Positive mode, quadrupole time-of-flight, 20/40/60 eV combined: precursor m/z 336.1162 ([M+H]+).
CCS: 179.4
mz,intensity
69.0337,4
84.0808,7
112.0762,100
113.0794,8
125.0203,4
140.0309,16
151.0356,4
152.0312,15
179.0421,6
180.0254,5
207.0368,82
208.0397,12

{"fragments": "207.0368 C10H5F2N2O+; 112.0762 C6H10NO+; 84.0808 C5H10N+", "formula": "C16H15F2N3O3", "smiles": "Fc1ccc(-n2cc(C(=O)OCCN3CCCC3=O)cn2)c(F)c1", "name": "2-(2-oxopyrrolidin-1-yl)ethyl 1-(2,4-difluorophenyl)-1H-pyrazole-4-carboxylate"}
